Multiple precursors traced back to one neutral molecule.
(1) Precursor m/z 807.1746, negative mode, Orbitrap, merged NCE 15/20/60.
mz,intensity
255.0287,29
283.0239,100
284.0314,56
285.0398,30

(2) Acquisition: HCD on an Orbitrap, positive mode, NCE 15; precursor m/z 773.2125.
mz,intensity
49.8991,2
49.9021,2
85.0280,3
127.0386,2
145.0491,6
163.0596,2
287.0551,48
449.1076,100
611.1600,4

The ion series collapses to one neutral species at 772.2052 from 807.1746 as [M+Cl]-, 772.2052 from 773.2125 as [M+H]+.
Formula	C33H40O21
Fragments	from the [M+Cl]- precursor, 285.0398 C15H9O6-, 283.0239 C15H7O6-
Np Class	Shikimates and Phenylpropanoids / Flavonoids
Smiles	c1c(OC2OC(CO)C(O)C(O)C2O)cc2oc(-c3ccc(O)cc3)c(OC3OC(CO)C(O)C(O)C3OC3OC(CO)C(O)C(O)C3O)c(=O)c2c1O
Name	Kaempferol 3-sophoroside-7-glucoside
Reported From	Equisetum ramosissimum, Crocus sativus, Brassica napus and others
